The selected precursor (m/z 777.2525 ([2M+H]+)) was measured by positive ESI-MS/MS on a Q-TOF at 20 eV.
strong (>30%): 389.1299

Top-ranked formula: C23H17FN2O3. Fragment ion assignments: 389.1299 C23H18FN2O3+.
